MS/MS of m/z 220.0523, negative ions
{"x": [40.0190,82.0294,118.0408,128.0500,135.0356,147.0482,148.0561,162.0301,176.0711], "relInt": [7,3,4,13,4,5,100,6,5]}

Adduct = [M-H]-
Candidate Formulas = C7H12ClF4N (+0.6 ppm), C10H8FN3O2 (-2.2 ppm), C11H12NO2P (-4.5 ppm); 5 CHNOPSFCl formulas within 5 ppm
Formula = C10H8FN3O2
Smiles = Cc1cc(F)cc(-n2cc(C(=O)O)nn2)c1
Name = 1-(3-fluoro-5-methylphenyl)-1H-1,2,3-triazole-4-carboxylic acid
Instrument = Orbitrap ID-X
Collision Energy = stepped or merged NCE 20/30/60
